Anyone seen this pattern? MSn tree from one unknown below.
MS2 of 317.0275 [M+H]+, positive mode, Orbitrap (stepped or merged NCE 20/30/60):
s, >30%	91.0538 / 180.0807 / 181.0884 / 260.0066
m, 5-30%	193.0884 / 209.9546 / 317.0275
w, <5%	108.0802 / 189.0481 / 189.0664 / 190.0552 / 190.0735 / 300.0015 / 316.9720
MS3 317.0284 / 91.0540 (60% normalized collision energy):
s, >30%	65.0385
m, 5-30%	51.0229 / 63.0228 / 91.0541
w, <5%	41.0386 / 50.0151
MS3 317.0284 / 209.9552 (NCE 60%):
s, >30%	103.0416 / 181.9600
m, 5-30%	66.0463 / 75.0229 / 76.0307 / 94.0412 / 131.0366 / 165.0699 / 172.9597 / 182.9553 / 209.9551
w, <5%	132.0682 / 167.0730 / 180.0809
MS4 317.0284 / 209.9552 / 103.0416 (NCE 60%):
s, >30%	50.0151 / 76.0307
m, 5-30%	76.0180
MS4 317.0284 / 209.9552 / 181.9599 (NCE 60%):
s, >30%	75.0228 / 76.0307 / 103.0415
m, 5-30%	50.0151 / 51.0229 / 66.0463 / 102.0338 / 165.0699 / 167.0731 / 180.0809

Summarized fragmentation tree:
C15H14BrN2O+, minus C8H7BrN2O gives C7H7+
C15H14BrN2O+, minus C7H9N gives C8H5BrNO+, minus CBrO gives C7H5N+
C15H14BrN2O+, minus C7H9N gives C8H5BrNO+, minus CO gives C7H5BrN+
Top-ranked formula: C15H13BrN2O
Connectivity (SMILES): O=C1CNC(c2ccccc2)c2cc(Br)ccc2N1
